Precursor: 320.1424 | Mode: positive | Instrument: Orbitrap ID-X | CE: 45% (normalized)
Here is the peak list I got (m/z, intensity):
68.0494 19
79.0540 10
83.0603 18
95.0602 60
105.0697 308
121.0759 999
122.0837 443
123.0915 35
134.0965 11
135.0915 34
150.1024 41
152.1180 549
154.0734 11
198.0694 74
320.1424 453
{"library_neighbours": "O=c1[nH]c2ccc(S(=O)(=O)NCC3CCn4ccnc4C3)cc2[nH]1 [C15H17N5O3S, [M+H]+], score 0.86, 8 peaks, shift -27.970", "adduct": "[M+H]+", "candidate_formulas": "C16H21N3O2S (-1.0 ppm), C13H19F2N3O4 (+2.4 ppm), C11H21F4N3OS (+3.1 ppm), C12H24ClF2NO4 (-3.3 ppm); 22 CHNOPSFCl formulas within 5 ppm", "formula": "C16H21N3O2S", "fragments": "198.0694 C8H12N3OS+, 152.1180 C8H14N3+, 150.1024 C8H12N3+, 123.0915 C7H11N2+, 122.0837 C7H10N2+, 121.0759 C7H9N2+, 105.0697 C8H9+, 95.0602 C5H7N2+", "groups": "sulfonamide, benzene ring, pyrazole", "smiles": "Cc1cnn(CC2CN(S(=O)(=O)CCc3ccccc3)C2)c1", "name": "4-methyl-1-{[1-(2-phenylethanesulfonyl)azetidin-3-yl]methyl}-1H-pyrazole"}
